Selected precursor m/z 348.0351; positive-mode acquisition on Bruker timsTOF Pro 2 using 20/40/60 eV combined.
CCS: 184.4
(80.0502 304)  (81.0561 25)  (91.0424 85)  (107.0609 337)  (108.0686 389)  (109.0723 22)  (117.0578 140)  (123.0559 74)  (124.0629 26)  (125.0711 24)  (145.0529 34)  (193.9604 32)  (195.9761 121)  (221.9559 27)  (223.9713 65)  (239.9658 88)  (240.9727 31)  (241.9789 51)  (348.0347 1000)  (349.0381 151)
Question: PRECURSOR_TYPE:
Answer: [M+H]+
Question: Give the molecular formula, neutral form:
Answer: C15H14BrN3O2
Question: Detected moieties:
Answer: amide; alcohol; pyridine; aryl bromide
Question: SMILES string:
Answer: O=C(Nc1cc(CO)ccn1)c1cc(Br)cnc1C1CC1
Question: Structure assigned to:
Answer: 5-bromo-2-cyclopropyl-N-[4-(hydroxymethyl)pyridin-2-yl]pyridine-3-carboxamide
